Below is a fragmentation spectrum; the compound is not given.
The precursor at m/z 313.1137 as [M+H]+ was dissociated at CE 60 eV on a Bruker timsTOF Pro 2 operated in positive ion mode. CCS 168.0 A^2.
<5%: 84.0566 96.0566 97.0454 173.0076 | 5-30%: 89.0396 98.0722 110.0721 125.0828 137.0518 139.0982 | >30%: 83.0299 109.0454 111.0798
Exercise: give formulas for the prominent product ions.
139.0982 C6H11N4+, 109.0454 C7H6F+, 98.0722 C4H8N3+, 84.0566 C3H6N3+
Anyone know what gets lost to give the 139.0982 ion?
C7H7FO2S
Diagnostic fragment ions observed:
109.0454 = fluorobenzyl
Top-ranked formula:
C13H17FN4O2S
Double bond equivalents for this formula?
7
Functional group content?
sulfonamide, benzene ring, aryl fluoride
Structure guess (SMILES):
Cc1ccc(F)c(S(=O)(=O)N(C)Cc2nnc(C)n2C)c1
Compound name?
N-[(4,5-dimethyl-4H-1,2,4-triazol-3-yl)methyl]-2-fluoro-N,5-dimethylbenzene-1-sulfonamide
